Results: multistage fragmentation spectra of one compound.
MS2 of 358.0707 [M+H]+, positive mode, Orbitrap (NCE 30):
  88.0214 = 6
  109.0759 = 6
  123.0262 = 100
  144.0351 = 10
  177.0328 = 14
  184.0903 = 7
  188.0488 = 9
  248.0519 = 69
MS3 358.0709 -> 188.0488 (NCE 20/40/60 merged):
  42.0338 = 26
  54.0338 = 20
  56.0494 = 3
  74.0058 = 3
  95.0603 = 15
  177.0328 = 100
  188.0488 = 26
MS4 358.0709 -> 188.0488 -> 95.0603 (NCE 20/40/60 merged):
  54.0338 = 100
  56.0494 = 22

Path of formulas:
C14H20N3O2S3+ -(C8H10S2)-> C6H10N3O2S+ -(CH3NO2S)-> C5H7N2+
1. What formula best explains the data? C14H19N3O2S3
2. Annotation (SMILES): Cc1nc(S(=O)(=O)N2CCSC(c3cccs3)CC2)cn1C
